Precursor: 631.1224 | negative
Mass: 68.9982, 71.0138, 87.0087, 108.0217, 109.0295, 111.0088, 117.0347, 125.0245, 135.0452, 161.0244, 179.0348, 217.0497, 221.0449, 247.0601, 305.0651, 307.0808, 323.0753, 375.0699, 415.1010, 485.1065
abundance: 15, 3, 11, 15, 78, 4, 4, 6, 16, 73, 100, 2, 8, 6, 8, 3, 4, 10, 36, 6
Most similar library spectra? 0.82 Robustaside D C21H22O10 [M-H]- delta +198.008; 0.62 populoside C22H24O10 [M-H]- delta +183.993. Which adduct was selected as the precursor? [M+Cl]-. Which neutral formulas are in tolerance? C30H28O13 (0.0 ppm), C18H29ClN10O9S (+0.3 ppm), C17H35F3N2O13S2 (-0.4 ppm), C41H25O3P (-1.9 ppm); 462 CHNOPSFCl formulas within 5 ppm. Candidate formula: C30H28O13. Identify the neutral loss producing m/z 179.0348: C21H21ClO9. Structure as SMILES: O=C1C=CC(O)(C=CC(=O)OCC2OC(Oc3ccc(O)cc3)C(O)C(OC(=O)C=CC3(O)C=CC(=O)C=C3)C2O)C=C1. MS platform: Orbitrap ID-X. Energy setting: NCE 30.
